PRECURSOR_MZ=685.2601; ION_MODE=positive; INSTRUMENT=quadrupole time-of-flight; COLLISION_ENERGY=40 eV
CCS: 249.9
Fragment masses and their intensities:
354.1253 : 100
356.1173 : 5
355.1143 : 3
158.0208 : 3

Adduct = [2M+Na]+
Formula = C17H21N3O2S
Groups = amide; pyridine; piperidine; thiazole
Smiles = C1C(c2nc(C)c(C)s2)CCCN1C(=O)Cn1ccccc1=O
